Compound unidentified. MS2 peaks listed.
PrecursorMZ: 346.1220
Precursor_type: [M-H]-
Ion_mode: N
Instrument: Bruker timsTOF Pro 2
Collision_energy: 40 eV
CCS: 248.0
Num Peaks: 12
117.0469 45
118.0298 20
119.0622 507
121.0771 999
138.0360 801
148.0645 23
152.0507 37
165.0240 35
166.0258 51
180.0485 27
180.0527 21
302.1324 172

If [M-H]- is correct, the neutral compound is 346.1220 + 1.0073 = 347.1293 Da.
Searched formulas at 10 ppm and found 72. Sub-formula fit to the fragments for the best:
C14H19F2N3O5 0.0 ppm, 99%
C10H18FN9O2S +1.3 ppm, 100%
C15H23FNO5P -1.5 ppm, 99%
C17H21N3O3S -3.1 ppm, 100%
C17H18FN3O4 +3.3 ppm, 100%
Both C17H18FN3O4 and C17H21N3O3S account for the product ions equally. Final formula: C17H18FN3O4 (+3.3 ppm, RDBE 10).
Identify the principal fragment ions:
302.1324 C16H17FN3O2-, loss of carbon dioxide (CO2)
166.0258 C6H4N3O3-, loss of C11H13FO
165.0240 C8H4FNO2-, loss of C9H13N2O2
138.0360 C7H5FNO-, loss of C10H12N2O3
121.0771 C7H9N2-, loss of C10H8FNO4
Candidate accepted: COc1ccc(C(NC(=O)c2n[nH]c3c2CCCC3)C(=O)O)cc1F, C17H18FN3O4.
The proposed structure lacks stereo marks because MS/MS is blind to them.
